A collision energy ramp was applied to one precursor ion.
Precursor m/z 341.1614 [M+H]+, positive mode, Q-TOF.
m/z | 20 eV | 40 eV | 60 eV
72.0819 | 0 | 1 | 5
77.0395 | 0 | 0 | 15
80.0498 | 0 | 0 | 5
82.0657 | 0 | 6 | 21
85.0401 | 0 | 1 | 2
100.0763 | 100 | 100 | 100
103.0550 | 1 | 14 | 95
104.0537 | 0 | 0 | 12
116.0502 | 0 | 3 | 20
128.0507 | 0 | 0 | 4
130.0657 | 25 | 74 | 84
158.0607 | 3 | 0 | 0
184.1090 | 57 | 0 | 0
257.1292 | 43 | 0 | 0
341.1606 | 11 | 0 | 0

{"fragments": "257.1292 C15H17N2O2+, 184.1090 C8H14N3O2+, 130.0657 C9H8N+, 116.0502 C8H6N+, 103.0550 C8H7+, 100.0763 C5H10NO+, 82.0657 C5H8N+, 77.0395 C6H5+", "formula": "C18H20N4O3", "smiles": "Cc1noc(C2C(C)OCCN2C(=O)CCc2ccc(C#N)cc2)n1"}
